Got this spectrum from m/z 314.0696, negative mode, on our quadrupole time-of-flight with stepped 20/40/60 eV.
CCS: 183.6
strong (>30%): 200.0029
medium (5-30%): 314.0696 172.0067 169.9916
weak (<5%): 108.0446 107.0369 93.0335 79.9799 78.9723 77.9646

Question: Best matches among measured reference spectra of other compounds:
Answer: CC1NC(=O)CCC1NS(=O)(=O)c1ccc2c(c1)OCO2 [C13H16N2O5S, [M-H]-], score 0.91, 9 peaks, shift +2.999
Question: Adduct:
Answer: [M-H]-
Question: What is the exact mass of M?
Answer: 315.0777
Question: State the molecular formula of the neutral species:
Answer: C13H17NO6S
Question: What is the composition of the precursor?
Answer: C13H16NO6S-
Question: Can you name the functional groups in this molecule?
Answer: carboxylic acid; sulfonamide; benzene ring
Question: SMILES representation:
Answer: CC(C)C(CNS(=O)(=O)c1ccc2c(c1)OCO2)C(=O)O
Question: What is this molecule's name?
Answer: 2-[(1,3-dioxaindane-5-sulfonamido)methyl]-3-methylbutanoic acid
